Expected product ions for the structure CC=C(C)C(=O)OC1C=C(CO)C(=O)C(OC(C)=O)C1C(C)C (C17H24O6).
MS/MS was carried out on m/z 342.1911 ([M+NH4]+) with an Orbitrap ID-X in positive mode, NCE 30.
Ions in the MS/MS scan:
83.0489 (100)[C5H7O+]  165.0912 (46)[C10H13O2+]  123.0440 (37)[C7H7O2+]  137.0960 (16)[C9H13O+]  55.0541 (15)[C4H7+]  207.1018 (11)[C12H15O3+]  95.0491 (6)[C6H7O+]  147.0803 (6)[C10H11O+]  109.1011 (4)[C8H13+]  119.0860 (3)[C9H11+]
